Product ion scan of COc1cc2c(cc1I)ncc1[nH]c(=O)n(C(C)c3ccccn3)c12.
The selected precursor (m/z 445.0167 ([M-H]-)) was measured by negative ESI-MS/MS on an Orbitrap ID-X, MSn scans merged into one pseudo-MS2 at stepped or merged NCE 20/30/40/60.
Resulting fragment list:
126.9043/100, 323.9262/17, 338.9495/44, 339.9573/3, 445.0151/18
